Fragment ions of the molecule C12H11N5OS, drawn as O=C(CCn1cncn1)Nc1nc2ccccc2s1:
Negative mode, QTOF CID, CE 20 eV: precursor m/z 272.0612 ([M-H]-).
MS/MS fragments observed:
strong (>30%): 68.0264 149.0182 203.0287 272.0613
Collision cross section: 161.3
